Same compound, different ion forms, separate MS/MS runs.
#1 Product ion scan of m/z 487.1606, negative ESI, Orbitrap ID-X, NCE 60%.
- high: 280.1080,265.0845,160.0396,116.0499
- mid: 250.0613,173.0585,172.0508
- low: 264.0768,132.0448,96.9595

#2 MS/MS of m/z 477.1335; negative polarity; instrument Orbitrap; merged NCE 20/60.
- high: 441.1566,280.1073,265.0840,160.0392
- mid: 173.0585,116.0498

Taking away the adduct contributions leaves 442.1624 from 487.1606 as [M+HCOO]-; 442.1641 from 477.1335 as [M+Cl]-.
Which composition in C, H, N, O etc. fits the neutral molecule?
C25H22N4O4
Assign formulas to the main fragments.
from the [M+Cl]- precursor, 441.1566 C25H21N4O4-
Enter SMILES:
COc1ccc(-n2c(C)nc3ccc(NC(=O)CNC(=O)c4ccccc4)cc3c2=O)cc1
